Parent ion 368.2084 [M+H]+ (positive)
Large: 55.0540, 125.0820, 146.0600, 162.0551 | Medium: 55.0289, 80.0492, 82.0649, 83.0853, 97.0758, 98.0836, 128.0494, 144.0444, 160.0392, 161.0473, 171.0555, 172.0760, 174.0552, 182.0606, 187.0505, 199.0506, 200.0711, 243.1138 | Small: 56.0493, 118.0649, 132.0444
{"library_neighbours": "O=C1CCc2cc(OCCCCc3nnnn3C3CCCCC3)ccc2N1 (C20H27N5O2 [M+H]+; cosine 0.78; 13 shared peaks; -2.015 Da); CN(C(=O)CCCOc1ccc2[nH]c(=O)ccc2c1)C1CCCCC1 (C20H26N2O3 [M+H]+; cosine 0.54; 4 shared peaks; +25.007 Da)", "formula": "C20H25N5O2", "fragments": "174.0552 C10H8NO2+, 162.0551 C9H8NO2+, 146.0600 C9H8NO+, 125.0820 C5H9N4+, 55.0540 C4H7+", "groups": "benzene ring, pyridine", "smiles": "O=c1ccc2cc(OCCCCc3nnnn3C3CCCCC3)ccc2[nH]1", "name": "3,4-Dehydro Cilostazol", "instrument": "Orbitrap ID-X", "collision_energy": "NCE 60"}
